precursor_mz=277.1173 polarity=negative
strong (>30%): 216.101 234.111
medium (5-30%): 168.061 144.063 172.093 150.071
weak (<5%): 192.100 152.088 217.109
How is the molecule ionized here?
[M-H]-
What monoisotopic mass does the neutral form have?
278.1242
Molecular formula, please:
C12H17F3N2O2
Label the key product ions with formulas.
234.111 C11H15F3NO-, 216.101 C11H13F3N-, 172.093 C9H12F2N-, 150.071 C9H9FN-, 144.063 C7H8F2N-
Any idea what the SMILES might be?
NC(=O)CC(=O)NC12CCC(C(F)(F)F)(CC1)CC2
Which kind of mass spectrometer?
Bruker timsTOF Pro 2
Energy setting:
40 eV
CCS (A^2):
158.1
